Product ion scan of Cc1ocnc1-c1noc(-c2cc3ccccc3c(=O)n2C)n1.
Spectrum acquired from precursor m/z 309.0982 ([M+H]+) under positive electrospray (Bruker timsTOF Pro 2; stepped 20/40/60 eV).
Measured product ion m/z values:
strong (>30%): 89.039 158.060 [C10H8NO+] 186.055 309.099 [C16H13N4O3+]
medium (5-30%): 103.055 131.050
weak (<5%): 116.050 [C8H6N+] 130.066 [C9H8N+]
